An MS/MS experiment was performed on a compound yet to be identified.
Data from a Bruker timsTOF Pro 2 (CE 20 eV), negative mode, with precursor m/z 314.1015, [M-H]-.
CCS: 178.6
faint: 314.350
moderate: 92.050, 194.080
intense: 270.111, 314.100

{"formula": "C15H16F3NO3", "name": "3-[3-(trifluoromethyl)cyclohexaneamido]benzoic acid", "smiles": "O=C(O)c1cccc(NC(=O)C2CCCC(C(F)(F)F)C2)c1"}
